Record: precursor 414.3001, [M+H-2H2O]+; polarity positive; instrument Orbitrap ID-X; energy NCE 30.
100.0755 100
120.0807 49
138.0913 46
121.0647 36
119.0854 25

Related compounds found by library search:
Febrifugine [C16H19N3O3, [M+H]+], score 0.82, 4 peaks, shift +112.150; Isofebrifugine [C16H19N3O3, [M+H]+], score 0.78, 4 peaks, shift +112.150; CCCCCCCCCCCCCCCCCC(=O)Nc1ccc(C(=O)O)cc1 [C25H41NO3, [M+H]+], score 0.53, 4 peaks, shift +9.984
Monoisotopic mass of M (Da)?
449.3141
Identify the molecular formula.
C26H43NO5
Precursor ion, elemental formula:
C26H40NO3+
